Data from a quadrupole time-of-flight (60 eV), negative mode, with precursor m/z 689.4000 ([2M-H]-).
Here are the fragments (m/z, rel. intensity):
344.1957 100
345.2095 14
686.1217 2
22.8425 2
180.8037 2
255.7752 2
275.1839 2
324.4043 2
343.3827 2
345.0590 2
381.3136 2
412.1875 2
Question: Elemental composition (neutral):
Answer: C19H27N3O3
